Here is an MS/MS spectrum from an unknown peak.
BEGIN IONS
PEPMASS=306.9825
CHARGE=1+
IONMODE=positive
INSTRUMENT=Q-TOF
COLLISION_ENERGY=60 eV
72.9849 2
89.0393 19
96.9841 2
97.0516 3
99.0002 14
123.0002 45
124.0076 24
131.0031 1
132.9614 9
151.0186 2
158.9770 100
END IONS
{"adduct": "[M+H]+", "formula": "C9H8Cl2N4O2S", "smiles": "c1(CS(=O)(=O)Nc2nnc[nH]2)ccc(Cl)cc1Cl"}
